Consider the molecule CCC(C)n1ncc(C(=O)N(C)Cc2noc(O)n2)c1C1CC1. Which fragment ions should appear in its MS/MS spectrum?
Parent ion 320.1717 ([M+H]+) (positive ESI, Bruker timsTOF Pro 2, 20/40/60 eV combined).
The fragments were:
80.0505	23
107.0611	32	C6H7N2+
108.0452	3
135.0561	100	C7H7N2O+
191.1183	43	C11H15N2O+
264.1095	9	C11H14N5O3+
320.1720	28	C15H22N5O3+
Ion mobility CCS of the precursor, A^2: 176.9
